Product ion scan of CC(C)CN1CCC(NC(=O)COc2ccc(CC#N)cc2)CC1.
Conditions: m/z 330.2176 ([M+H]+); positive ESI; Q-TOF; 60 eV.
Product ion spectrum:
84.081 100 C5H10N+
140.144 43 C9H18N+
110.096 39 C7H12N+
116.049 34 C8H6N+
98.097 33 C6H12N+
112.076 28 C6H10NO+
70.065 20 C4H8N+
82.065 20 C5H8N+
96.081 16 C6H10N+
126.091 15 C7H12NO+
125.119 15 C8H15N+
86.096 14 C5H12N+
